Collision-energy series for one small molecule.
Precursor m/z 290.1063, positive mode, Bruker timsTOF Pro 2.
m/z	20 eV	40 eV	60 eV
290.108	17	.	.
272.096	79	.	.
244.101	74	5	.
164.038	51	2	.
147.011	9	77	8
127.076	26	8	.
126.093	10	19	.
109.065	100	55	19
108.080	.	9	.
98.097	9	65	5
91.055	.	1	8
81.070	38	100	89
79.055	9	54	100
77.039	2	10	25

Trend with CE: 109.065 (C7H9O+) dominant early, 79.055 (C6H7+) dominant late.
Adduct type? [M+H]+. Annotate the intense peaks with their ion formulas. 272.096 C12H18NO4S+; 244.101 C11H18NO3S+; 164.038 C5H10NO3S+; 147.011 C5H7O3S+; 127.076 C7H11O2+; 126.093 C7H12NO+; 109.065 C7H9O+; 98.097 C6H12N+. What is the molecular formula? C12H19NO5S. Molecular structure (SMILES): O=C(O)C(CNC(=O)C1CCCS1(=O)=O)CC1CC1.
